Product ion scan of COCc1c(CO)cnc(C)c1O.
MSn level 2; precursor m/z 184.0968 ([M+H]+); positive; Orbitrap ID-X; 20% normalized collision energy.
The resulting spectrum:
134.0599 : 15, 152.0704 : 100, 184.0968 : 11
